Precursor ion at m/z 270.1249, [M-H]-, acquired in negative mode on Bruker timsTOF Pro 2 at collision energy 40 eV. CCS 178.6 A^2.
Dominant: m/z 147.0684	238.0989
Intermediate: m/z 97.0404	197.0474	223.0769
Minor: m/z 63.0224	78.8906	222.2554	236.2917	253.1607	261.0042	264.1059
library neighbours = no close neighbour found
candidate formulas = C15H17N3O2 (+0.4 ppm), C12H18FN3O3 (-3.8 ppm), C13H16F3N3 (+9.4 ppm); 20 CHNOPSFCl formulas within 10 ppm
formula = C15H17N3O2
fragments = 238.0989 C14H12N3O-, 147.0684 C9H9NO-, 97.0404 C4H5N2O-
smiles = COc1ccc2c(c1NC(=O)c1cc(C)n[nH]1)CCC2
name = N-(5-methoxy-2,3-dihydro-1H-inden-4-yl)-3-methyl-1H-pyrazole-5-carboxamide
